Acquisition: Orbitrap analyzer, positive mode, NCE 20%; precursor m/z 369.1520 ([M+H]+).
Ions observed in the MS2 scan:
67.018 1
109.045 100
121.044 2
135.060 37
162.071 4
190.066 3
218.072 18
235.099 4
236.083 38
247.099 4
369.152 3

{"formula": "C20H18F2N4O", "groups": "amide; benzene ring; aryl fluoride", "smiles": "c1(C2CC2NC(=O)c2nnn(Cc3ccc(F)cc3)c2C)cccc(F)c1"}
